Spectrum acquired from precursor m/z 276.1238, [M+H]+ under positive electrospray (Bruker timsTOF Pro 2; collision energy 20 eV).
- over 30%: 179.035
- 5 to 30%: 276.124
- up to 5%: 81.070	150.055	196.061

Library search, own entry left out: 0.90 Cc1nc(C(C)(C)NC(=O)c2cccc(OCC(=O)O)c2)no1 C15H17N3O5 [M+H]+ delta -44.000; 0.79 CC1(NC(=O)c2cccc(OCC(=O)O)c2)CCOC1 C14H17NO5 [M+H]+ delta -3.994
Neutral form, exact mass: 275.1158
Elemental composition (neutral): C15H17NO4
Which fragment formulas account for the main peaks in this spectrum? 196.061 C9H10NO4+, 179.035 C9H7O4+, 150.055 C8H8NO2+
Q: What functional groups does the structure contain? carboxylic acid, amide, benzene ring
Translate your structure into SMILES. c1(C(=O)NCC2CC=CC2)cccc(OCC(=O)O)c1
